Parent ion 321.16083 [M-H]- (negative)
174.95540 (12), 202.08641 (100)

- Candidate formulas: C20H22N2O2 (-0.1 ppm), C12H23F5N2O2 (+0.4 ppm), C13H19FN8O (+4.7 ppm); 14 CHNOPSFCl formulas within 5 ppm
- Give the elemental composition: C20H22N2O2
- Give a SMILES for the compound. Cc1ccc(N2CC(C(=O)NC(C)c3ccccc3)CC2=O)cc1
- Which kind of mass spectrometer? Orbitrap ID-X
- Collision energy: NCE 20
